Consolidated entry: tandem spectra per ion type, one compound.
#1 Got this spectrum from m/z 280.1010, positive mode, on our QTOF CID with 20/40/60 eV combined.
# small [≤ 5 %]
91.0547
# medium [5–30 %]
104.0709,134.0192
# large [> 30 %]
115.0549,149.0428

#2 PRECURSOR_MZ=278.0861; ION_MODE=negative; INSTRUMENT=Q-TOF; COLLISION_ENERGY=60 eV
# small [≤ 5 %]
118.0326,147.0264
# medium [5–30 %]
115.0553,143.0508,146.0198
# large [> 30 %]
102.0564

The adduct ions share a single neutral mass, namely 279.0937 from 280.1010 as [M+H]+; 279.0934 from 278.0861 as [M-H]-.
Based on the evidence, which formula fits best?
C14H17NO3S
Write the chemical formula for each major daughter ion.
from the [M+H]+ precursor, 149.0428 C9H9S+, 134.0192 C8H6S+, 115.0549 C9H7+, 104.0709 C4H10NO2+
Can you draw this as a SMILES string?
CC(C(=O)O)N(C)C(=O)C1SCCc2ccccc21
